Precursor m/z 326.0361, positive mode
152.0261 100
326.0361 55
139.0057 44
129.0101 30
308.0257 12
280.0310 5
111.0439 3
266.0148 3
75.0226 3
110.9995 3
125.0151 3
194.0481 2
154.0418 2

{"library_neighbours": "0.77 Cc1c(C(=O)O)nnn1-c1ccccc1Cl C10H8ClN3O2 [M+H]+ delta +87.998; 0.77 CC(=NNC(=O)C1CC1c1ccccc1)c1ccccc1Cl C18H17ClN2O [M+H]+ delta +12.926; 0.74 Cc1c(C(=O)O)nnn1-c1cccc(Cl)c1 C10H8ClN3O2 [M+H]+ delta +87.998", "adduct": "[M+H]+", "neutral_mass": "325.0288", "candidate_formulas": "C13H12ClN3O3S (+0.1 ppm), C12H9F5NO2P (-0.9 ppm), C10H16Cl2F3NOS (+2.0 ppm), C11H8FN5O4S (+2.2 ppm), C16H5F2N3O3 (-3.3 ppm); 50 CHNOPSFCl formulas within 5 ppm", "formula": "C13H12ClN3O3S", "smiles": "CC(=NNC1=NC(=O)C(CC(=O)O)S1)c1ccc(Cl)cc1", "instrument": "Orbitrap ID-X", "collision_energy": "NCE 20/30/60 merged"}
